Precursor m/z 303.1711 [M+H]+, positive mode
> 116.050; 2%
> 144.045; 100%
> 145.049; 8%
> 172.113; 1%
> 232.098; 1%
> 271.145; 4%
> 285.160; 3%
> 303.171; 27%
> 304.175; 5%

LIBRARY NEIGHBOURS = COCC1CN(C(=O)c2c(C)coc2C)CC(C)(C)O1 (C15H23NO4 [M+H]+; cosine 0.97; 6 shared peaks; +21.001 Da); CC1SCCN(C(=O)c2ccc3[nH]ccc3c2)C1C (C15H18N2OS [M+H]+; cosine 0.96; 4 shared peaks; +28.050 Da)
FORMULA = C17H22N2O3
FRAGMENTS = 271.145 C16H19N2O2+; 144.045 C9H6NO+
RDBE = 8
GROUPS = amide, methoxy, benzene ring, indole, morpholine
NAME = 5-[6-(methoxymethyl)-2,2-dimethylmorpholine-4-carbonyl]-1H-indole
SMILES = COCC1CN(C(=O)c2ccc3[nH]ccc3c2)CC(C)(C)O1
INSTRUMENT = Bruker timsTOF Pro 2
COLLISION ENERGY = 20 eV
CCS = 172.4
